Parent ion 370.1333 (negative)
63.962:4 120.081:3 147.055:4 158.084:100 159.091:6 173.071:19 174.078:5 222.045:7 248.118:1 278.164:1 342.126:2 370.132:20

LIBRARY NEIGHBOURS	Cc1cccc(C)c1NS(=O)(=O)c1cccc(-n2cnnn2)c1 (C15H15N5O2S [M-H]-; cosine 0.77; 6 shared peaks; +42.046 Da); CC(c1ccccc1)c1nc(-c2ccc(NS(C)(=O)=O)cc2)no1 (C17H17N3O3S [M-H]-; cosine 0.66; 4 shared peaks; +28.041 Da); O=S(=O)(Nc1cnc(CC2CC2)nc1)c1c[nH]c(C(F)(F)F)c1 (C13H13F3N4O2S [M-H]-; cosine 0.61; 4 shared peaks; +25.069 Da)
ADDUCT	[M-H]-
NEUTRAL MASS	371.1416
FORMULA	C18H21N5O2S
PRECURSOR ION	C18H20N5O2S-
SMILES	Cc1cccc(C)c1NS(=O)(=O)c1c(C)cc(C)c(-n2cnnn2)c1C
INSTRUMENT	Orbitrap ID-X
COLLISION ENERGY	NCE 20%
